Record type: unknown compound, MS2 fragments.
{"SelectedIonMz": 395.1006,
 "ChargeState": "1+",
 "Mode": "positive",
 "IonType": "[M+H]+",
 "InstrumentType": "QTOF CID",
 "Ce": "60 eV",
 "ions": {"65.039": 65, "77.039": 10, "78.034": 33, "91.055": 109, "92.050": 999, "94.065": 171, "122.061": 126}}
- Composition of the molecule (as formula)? C20H18N4OS2
- Deduced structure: COc1ncccc1CSc1nnc(-c2cccs2)n1Cc1ccccc1
